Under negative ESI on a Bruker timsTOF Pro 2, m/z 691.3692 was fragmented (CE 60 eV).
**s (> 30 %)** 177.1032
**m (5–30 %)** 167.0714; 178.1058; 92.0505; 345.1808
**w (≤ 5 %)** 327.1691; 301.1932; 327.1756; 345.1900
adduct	[2M-H]-
formula	C19H26N2O4
fragments	345.1808 C19H25N2O4-, 177.1032 C10H13N2O-, 167.0714 C9H11O3-, 92.0505 C6H6N-
smiles	c1(NC(=O)CC2(C(=O)O)CCCCC2)ccc(C(=O)NC(C)C)cc1
